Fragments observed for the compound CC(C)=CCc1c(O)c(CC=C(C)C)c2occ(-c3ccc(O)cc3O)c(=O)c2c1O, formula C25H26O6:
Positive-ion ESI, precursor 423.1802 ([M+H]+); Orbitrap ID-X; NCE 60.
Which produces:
(81.033, 7) C5H5O+
(109.028, 16) C6H5O2+
(135.044, 2)
(177.018, 47)
(181.065, 2)
(195.029, 50)
(209.060, 2) C14H9O2+
(211.039, 3)
(237.055, 3) C15H9O3+
(293.045, 100) C17H9O5+
(311.055, 8) C17H11O6+
